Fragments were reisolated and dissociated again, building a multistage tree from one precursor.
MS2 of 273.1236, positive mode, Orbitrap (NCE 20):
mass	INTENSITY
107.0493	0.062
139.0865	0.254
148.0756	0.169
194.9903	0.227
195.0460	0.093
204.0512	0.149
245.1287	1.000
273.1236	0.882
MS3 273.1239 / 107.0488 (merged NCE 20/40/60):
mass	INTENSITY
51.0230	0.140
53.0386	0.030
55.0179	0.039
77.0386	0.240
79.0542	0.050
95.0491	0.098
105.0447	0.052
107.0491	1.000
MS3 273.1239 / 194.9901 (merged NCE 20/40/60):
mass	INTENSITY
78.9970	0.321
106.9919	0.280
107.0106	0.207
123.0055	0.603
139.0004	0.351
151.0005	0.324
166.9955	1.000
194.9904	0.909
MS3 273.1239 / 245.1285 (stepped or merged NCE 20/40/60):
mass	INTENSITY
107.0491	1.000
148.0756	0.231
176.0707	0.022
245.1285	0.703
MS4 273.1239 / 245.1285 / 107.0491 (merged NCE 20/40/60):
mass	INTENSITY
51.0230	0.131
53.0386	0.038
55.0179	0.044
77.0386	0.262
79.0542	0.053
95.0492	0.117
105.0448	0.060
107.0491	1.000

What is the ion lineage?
C15H17N2O3+, minus C8H10N2O2 gives C7H7O+
C15H17N2O3+, minus CO gives C14H17N2O2+, minus C7H10N2O gives C7H7O+
{"adduct": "[M+H]+", "formula": "C15H16N2O3", "class": "Organic acids and derivatives > Carboxylic acids and derivatives > Amino acids, peptides, and analogues", "smiles": "C1(=Cc2ccc(O)cc2)C(=O)N2CCCC2C(=O)N1C", "name": "(3Z,8aS)-3-[(4-hydroxyphenyl)methylidene]-2-methyl-6,7,8,8a-tetrahydropyrrolo[1,2-a]pyrazine-1,4-dione"}
